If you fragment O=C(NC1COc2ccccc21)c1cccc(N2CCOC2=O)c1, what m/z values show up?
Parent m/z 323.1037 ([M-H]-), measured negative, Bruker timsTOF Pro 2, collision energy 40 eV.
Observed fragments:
tall (> 30 %): 93.034 117.034 118.029 158.061 160.077 234.091. medium (5–30 %): 86.024 116.051 133.030 134.061 142.068 161.070 183.056 205.063 279.113 280.100.
CCS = 186.9
